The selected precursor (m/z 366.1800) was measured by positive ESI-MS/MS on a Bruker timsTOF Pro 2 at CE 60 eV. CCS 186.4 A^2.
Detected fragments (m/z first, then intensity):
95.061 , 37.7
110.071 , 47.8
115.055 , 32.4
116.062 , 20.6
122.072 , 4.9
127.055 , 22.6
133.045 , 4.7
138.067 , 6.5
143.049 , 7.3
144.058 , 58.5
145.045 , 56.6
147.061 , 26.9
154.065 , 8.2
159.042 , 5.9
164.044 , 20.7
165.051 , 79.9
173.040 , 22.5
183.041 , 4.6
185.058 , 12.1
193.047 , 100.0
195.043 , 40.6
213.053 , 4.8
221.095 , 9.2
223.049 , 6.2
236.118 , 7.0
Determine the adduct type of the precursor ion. [M+H]+. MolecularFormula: C19H22F3N3O. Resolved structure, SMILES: Cc1nn(C(C)C)c(C)c1NC(=O)C1CC1c1ccccc1C(F)(F)F. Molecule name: N-[3,5-dimethyl-1-(propan-2-yl)-1H-pyrazol-4-yl]-2-[2-(trifluoromethyl)phenyl]cyclopropane-1-carboxamide.
